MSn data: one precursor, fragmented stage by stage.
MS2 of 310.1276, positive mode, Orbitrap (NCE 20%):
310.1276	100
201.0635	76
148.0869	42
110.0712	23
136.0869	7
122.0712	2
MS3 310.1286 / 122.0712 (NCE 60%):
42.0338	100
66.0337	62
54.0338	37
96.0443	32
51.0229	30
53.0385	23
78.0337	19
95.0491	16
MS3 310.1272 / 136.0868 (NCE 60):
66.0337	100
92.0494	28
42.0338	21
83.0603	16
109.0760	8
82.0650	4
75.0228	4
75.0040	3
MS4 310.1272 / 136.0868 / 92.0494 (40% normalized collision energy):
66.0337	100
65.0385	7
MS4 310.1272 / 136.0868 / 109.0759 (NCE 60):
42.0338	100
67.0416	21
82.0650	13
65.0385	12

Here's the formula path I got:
C14H15F3N5+, minus C8H7F3N2 gives C6H8N3+
C14H15F3N5+, minus C7H5F3N2 gives C7H10N3+, minus CH4N2 gives C6H6N+
C14H15F3N5+, minus C7H5F3N2 gives C7H10N3+, minus CHN gives C6H9N2+
1. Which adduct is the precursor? [M+H]+
2. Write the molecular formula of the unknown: C14H14F3N5
3. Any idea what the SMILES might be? Cc1cc(NC2CN(c3cc(C(F)(F)F)ccn3)C2)ncn1
